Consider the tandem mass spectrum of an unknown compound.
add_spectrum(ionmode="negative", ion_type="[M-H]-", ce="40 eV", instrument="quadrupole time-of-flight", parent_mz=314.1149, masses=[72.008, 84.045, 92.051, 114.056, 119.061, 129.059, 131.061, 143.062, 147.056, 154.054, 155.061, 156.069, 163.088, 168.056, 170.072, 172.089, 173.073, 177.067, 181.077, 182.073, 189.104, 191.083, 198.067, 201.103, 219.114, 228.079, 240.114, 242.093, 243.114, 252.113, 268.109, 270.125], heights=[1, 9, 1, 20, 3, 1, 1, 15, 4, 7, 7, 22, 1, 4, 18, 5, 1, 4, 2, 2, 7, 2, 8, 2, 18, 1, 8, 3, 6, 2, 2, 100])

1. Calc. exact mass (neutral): 315.1219
2. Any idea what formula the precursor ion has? C16H16N3O4-
3. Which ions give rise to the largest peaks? 270.125 C15H16N3O2-; 170.072 C10H8N3-; 156.069 C10H8N2-; 143.062 C9H7N2-; 114.056 C5H8NO2-
4. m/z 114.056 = C5H8NO2-
5. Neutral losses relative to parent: CO2 (carbon dioxide) to 270.125
6. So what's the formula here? C16H17N3O4
7. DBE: 10
8. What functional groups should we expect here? carboxylic acid; amide; benzene ring; pyrazole
9. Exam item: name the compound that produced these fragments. 1-[3-({[(2S)-oxolan-2-yl]formamido}methyl)phenyl]-1H-pyrazole-3-carboxylic acid
10. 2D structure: O=C(O)c1ccn(-c2cccc(CNC(=O)C3CCCO3)c2)n1
